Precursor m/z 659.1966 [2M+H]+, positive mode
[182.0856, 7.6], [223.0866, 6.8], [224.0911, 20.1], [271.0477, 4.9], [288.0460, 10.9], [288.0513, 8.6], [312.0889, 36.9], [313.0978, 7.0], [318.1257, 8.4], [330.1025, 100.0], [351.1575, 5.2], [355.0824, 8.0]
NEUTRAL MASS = 329.0933
FORMULA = C14H19NO6S
SMILES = O=C(CS(=O)(=O)C(C)C)Nc1ccc(OCC(=O)O)cc1C
INSTRUMENT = Bruker timsTOF Pro 2
COLLISION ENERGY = 40 eV
CCS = 236.7
